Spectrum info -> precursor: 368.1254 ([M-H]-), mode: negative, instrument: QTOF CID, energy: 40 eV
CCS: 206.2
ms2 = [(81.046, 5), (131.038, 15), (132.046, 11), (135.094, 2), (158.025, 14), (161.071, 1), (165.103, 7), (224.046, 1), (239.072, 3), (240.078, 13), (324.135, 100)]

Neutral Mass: 369.1325
Formula: C19H19N3O5
Precursor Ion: C19H18N3O5-
Neutral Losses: CO2 (carbon dioxide) to 324.135
Groups: carboxylic acid, amide, benzene ring, furan, pyrazole
Smiles: Cc1c(C(=O)Nc2ccc3oc(C(=O)O)cc3c2)cnn1C1CCOCC1
